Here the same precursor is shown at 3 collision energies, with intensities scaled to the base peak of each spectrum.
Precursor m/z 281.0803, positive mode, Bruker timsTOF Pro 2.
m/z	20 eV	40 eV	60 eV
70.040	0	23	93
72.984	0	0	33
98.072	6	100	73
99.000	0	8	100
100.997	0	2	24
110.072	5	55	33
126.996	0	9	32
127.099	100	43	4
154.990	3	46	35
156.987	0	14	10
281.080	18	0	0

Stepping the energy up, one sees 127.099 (C5H11N4+) lose its lead to 99.000 (C5H4Cl+).
Adduct: [M+H]+
Formula: C12H13ClN4O2
Smiles: CCn1cnnc1CNC(=O)c1cc(Cl)ccc1O
